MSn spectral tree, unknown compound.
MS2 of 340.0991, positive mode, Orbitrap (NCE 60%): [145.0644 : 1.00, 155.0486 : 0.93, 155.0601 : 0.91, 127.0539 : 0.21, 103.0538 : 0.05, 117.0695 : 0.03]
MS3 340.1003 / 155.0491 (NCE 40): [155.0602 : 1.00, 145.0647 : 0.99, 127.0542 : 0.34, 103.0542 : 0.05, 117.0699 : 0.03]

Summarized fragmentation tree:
C19H18NO3S+, minus C8H11NO2S gives C11H7O+
1. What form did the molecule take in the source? [M+H]+
2. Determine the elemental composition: C19H17NO3S
3. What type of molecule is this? Naphthalenes / Naphthalenecarboxylic acids and derivatives
4. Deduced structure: c1(NC(=O)c2cccc3ccccc23)sc(CC)cc1C(=O)OC
